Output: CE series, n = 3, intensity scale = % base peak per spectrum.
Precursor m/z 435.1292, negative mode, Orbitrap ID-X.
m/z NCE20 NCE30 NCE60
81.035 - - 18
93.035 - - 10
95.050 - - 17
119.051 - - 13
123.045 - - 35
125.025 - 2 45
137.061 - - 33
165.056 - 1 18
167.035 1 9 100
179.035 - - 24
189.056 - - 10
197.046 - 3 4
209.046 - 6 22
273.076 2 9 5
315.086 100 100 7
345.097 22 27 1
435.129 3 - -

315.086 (C17H15O6-) rules the low-energy spectrum, and 167.035 (C8H7O4-) rules the high-energy one.
What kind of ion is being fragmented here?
[M-H]-
Q: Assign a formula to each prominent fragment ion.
345.097 C18H17O7-, 315.086 C17H15O6-, 209.046 C10H9O5-, 179.035 C9H7O4-, 167.035 C8H7O4-, 165.056 C9H9O3-, 137.061 C8H9O2-, 125.025 C6H5O3-
Which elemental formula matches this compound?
C21H24O10
Q: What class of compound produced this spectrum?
Linear 1,3-diarylpropanoids
Natural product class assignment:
Shikimates and Phenylpropanoids / Flavonoids / Chalcones
What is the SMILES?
O=C(CCc1ccc(O)cc1)c1c(O)cc(O)c(C2OC(CO)C(O)C(O)C2O)c1O
Which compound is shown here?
Nothofagin
Family-level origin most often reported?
Fabaceae
